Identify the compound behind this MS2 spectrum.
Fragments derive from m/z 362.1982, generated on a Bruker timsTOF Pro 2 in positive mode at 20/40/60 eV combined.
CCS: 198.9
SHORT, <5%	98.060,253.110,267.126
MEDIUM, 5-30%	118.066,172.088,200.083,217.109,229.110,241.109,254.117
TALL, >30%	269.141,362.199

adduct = [M+H]+
neutral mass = 361.1903
formula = C21H23N5O
groups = aniline nitrogen; benzene ring; pyridine; pyrrolidine; pyrimidine
smiles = CCc1cc(=O)[nH]c(-c2ccc(N3CCC(Nc4ccccc4)C3)nc2)n1
